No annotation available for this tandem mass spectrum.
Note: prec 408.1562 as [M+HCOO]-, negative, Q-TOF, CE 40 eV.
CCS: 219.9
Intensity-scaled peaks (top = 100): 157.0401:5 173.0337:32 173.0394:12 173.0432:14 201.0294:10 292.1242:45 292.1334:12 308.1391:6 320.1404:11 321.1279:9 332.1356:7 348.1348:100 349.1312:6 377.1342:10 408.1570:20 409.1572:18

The [M+HCOO]- assignment implies a neutral mass of 408.1562 - 44.9982 = 363.1580 Da.
Note: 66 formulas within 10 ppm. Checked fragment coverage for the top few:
C21H21N3O3 -0.8 ppm, 91%
C16H22ClN7O +1.5 ppm, 90%
C15H22N7O2P +2.0 ppm, 90%
C14H21N9OS -2.7 ppm, 90%
The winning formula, C21H21N3O3, shows a -0.8 ppm deviation and RDBE 13.
Fragment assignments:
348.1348 C20H18N3O3-, loss of C2H4O2
320.1404 C19H18N3O2-, loss of C3H4O3
308.1391 C18H18N3O2-, loss of C4H4O3
173.0337 C9H5N2O2-, loss of C13H17NO3
157.0401 C9H5N2O-, loss of C13H17NO4
Cleaved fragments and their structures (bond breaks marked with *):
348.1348 *Oc1ccc2[nH]cc(CC(=O)Nc3ccccc3N3CCCC3=O)c2c1
320.1404 *CCN(*)c1ccccc1NC(=O)Cc1c[nH]c2ccc(OC)cc12
308.1391 *CN(*)c1ccccc1NC(=O)Cc1c[nH]c2ccc(OC)cc12
Record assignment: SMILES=COc1ccc2[nH]cc(CC(=O)Nc3ccccc3N3CCCC3=O)c2c1; formula=C21H21N3O3
